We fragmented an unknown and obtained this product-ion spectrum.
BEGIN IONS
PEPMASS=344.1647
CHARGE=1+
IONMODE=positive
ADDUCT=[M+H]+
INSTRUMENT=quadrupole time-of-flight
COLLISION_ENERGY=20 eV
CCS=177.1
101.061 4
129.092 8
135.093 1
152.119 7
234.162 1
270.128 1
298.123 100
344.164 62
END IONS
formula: C15H25N3O4S
smiles: CCOC(=O)CCCCS(=O)(=O)N1CCCC(c2ccn[nH]2)C1
name: ethyl 5-{[3-(1H-pyrazol-5-yl)piperidin-1-yl]sulfonyl}pentanoate
